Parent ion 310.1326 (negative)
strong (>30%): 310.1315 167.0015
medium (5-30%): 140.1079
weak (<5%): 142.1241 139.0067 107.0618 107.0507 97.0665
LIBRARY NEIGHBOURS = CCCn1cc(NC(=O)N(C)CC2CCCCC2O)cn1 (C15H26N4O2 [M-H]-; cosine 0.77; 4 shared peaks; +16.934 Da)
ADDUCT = [M-H]-
FORMULA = C15H22ClN3O2
RDBE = 6
SMILES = c1(CNC(=O)N(C)CC2CCCCC2O)ccc(Cl)cn1
INSTRUMENT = Bruker timsTOF Pro 2
COLLISION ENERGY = 20/40/60 eV combined
CCS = 177.1
